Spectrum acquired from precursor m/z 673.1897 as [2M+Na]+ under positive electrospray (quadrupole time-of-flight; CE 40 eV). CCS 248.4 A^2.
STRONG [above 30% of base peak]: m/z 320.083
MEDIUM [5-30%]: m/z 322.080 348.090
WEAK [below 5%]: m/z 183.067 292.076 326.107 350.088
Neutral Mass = 325.0997
Formula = C16H15N5OS
Fragments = 348.090 C16H15N5NaOS+
Groups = amide; benzene ring; thiophene
Smiles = O=C(Cn1nnc(-c2cccs2)n1)N1CCc2ccccc2C1
